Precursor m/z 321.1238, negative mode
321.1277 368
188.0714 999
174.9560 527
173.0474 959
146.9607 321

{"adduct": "[M-H]-", "neutral_mass": "322.1317", "candidate_formulas": "C14H18F4N2O2 (+2.0 ppm), C19H18N2O3 (-2.1 ppm), C10H20FN6O3P (-2.4 ppm), C8H20F2N4O7 (+3.3 ppm), C19H21ClF2 (+3.4 ppm); 25 CHNOPSFCl formulas within 5 ppm", "formula": "C19H18N2O3", "fragments": "188.0714 C11H10NO2-; 173.0474 C10H7NO2-", "smiles": "COc1cccc2c(=O)cc(C)n(CC(=O)Nc3ccccc3)c12", "instrument": "Orbitrap ID-X", "collision_energy": "stepped or merged NCE 20/45/60"}
